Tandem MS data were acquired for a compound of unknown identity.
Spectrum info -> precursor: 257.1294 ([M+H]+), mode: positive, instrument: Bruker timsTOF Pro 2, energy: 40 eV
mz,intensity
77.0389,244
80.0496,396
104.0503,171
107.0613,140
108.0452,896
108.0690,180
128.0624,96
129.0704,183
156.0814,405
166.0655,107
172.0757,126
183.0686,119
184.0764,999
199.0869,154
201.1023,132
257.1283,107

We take [M+H]+, so the intact neutral weighs 257.1294 - 1.0073 = 256.1221 Da.
Searched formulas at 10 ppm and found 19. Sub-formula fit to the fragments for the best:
C15H16N2O2 +3.7 ppm, 100%
C10H17ClN6 +7.0 ppm, 76%
C8H13FN8O +9.7 ppm, 100%
Fragment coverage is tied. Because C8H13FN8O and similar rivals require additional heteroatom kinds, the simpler C15H16N2O2 is chosen (+3.7 ppm; RDBE 9).
Explaining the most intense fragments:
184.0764 C12H10NO+, loss of C3H7NO
156.0814 C11H10N+, loss of C4H7NO2
108.0452 C6H6NO+, loss of C9H11NO
80.0496 C5H6N+, loss of C10H11NO2
77.0389 C6H5+, loss of C9H12N2O2; phenyl
Substructures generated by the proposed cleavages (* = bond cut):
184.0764 *Cc1ccc(Oc2ccccc2)nc1
108.0452 *Cc1ccc(O*)nc1
80.0496 *c1ccc(*)nc1
77.0389 *c1ccccc1
Structure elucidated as CCC(=O)NCc1ccc(Oc2ccccc2)nc1; its formula is C15H16N2O2.
